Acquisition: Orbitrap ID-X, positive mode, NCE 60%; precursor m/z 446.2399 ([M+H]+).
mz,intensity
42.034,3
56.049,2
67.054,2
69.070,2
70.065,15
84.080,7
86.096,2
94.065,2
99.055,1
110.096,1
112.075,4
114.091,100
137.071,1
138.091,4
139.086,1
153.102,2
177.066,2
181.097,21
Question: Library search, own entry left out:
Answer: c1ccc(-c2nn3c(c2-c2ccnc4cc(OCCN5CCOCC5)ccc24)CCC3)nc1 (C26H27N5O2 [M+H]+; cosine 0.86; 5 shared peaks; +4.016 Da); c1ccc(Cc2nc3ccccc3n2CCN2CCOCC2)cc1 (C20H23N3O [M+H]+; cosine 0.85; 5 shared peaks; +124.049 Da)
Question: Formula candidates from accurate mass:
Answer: C18H27F4N9 (+0.2 ppm), C22H31N5O5 (+0.2 ppm), C14H33ClFN9O4 (-0.4 ppm), C28H29F2N3 (-0.7 ppm), C16H32N9O4P (+2.6 ppm); 52 CHNOPSFCl formulas within 5 ppm
Question: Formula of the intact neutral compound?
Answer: C22H31N5O5
Question: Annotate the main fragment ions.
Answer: 181.097 C9H13N2O2+, 114.091 C6H12NO+, 70.065 C4H8N+
Question: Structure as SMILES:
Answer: COc1ccc(-c2noc(N3CCC(C(=O)NCCN4CCOCC4)CC3)n2)cc1OC
Question: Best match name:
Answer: 1-[3-(3,4-DIMETHOXYPHENYL)-1,2,4-OXADIAZOL-5-YL]-N-[2-(MORPHOLIN-4-YL)ETHYL]PIPERIDINE-4-CARBOXAMIDE
